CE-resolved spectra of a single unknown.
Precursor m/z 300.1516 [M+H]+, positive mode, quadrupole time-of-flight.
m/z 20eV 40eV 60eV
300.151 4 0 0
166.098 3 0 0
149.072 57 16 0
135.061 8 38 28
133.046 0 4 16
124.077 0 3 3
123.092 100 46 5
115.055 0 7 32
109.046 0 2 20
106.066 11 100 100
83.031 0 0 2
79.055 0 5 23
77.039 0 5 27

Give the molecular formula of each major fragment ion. 149.072 C8H9N2O+, 135.061 C9H8F+, 133.046 C9H6F+, 109.046 C7H6F+. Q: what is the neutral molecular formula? C17H18FN3O. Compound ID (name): 3-(6-fluoro-2,3-dihydro-1H-inden-1-yl)-1-[(4-methylpyridin-2-yl)methyl]urea. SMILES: Cc1ccnc(CNC(=O)NC2CCc3ccc(F)cc32)c1.
